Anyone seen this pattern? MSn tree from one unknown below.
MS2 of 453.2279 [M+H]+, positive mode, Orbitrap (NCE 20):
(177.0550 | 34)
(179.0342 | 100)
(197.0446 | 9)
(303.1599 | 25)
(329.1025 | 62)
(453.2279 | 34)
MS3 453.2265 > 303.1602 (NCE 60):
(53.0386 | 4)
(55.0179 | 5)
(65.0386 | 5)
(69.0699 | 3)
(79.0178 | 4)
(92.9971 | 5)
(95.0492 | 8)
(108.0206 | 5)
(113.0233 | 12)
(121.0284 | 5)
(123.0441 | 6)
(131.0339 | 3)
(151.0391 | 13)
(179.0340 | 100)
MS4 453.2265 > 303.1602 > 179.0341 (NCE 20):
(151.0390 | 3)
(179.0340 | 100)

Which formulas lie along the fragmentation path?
C27H33O6+ -(C9H10O2)-> C18H23O4+ -(C9H16)-> C9H7O4+
Formula: C27H32O6
Class: Flavonoids / Flavans
Np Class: Shikimates and Phenylpropanoids; Flavonoids
Smiles: C=C(C)C(CC=C(C)C)Cc1c(O)cc(OC)c2c1OC(c1ccc(O)cc1OC)CC2=O
Name: (2S)-2'-methoxykurarinone
Main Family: Fabaceae
